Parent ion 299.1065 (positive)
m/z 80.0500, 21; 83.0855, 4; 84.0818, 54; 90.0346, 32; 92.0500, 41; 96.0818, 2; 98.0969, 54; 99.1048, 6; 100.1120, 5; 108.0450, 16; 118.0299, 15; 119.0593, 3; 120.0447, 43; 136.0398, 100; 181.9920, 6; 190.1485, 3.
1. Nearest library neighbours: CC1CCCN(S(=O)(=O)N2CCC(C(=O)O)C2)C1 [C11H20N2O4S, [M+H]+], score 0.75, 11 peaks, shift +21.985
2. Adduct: [M+H]+
3. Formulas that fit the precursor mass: C13H18N2O4S (+1.7 ppm), C10H19FN2O5S (-2.2 ppm), C11H20F2N2OS2 (+2.4 ppm), C10H16F6O3 (-3.8 ppm), C10H16F2N2O6 (+5.3 ppm); 45 CHNOPSFCl formulas within 10 ppm
4. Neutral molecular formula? C13H18N2O4S
5. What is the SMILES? CC1CCCN(S(=O)(=O)Nc2cccc(C(=O)O)c2)C1
6. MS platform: Bruker timsTOF Pro 2
7. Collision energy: 40 eV
8. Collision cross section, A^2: 163.2
